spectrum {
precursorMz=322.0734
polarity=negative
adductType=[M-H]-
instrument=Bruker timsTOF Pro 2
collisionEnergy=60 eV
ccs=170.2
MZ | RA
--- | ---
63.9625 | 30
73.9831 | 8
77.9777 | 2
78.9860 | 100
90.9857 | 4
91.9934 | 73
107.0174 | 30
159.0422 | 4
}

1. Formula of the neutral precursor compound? C13H16F3NO3S
2. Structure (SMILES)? Cc1cc(C(F)(F)F)ccc1CNC(=O)C(C)S(C)(=O)=O
